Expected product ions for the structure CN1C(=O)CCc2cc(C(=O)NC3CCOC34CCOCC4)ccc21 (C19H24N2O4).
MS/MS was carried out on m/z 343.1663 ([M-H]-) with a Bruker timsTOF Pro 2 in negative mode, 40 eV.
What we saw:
[134.061,0.024] <C8H8NO->
[160.077,1.000] <C10H10NO->
[202.087,0.391] <C12H12NO2->
[203.084,0.407] <C11H11N2O2->
[204.066,0.069]
[265.136,0.027] <C17H17N2O->
[283.146,0.482] <C17H19N2O2->
[295.146,0.107] <C18H19N2O2->
[313.157,0.393] <C18H21N2O3->
[343.166,0.187] <C19H23N2O4->
CCS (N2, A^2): 191.3
